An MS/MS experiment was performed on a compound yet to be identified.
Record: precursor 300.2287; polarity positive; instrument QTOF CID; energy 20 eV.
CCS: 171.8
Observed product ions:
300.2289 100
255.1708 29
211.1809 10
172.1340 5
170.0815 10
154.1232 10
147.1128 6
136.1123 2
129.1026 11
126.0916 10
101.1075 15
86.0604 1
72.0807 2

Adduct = [M+H]+
Formula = C15H29N3O3
Name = 2-{N-[2-(dimethylamino)ethyl]-1-[1-(2-methylpropyl)pyrrolidin-3-yl]formamido}acetic acid
Smiles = OC(=O)CN(CCN(C)C)C(=O)C1CCN(CC(C)C)C1
